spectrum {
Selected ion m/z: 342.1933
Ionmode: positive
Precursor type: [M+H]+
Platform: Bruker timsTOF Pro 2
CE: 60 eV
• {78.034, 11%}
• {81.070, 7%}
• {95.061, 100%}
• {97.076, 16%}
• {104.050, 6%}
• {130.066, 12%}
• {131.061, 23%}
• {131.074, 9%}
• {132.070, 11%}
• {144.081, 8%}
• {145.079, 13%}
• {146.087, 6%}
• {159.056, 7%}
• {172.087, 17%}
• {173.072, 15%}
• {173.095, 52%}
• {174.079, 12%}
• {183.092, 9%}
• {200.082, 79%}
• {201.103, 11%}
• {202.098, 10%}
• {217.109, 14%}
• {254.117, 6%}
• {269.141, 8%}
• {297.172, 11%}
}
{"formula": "C18H23N5O2", "smiles": "c1c(C)nn(-c2ccc(C(=O)NC3(C(N)=O)CCCCC3)cn2)c1C"}
